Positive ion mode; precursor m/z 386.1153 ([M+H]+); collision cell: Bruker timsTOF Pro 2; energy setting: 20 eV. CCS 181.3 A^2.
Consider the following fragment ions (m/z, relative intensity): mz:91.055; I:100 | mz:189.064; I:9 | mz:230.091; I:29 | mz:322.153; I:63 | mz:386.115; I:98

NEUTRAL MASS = 385.1072
PRECURSOR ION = C17H19F3N3O2S+
FRAGMENTS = 230.091 C10H11F3N3+; 189.064 C8H8F3N2+
FORMULA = C17H18F3N3O2S
RDBE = 9
GROUPS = aniline nitrogen, sulfonamide, benzene ring, pyridine, piperazine, trifluoromethyl
SMILES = O=S(=O)(Cc1ccccc1)N1CCN(c2ccc(C(F)(F)F)cn2)CC1
NAME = 1-phenylmethanesulfonyl-4-[5-(trifluoromethyl)pyridin-2-yl]piperazine
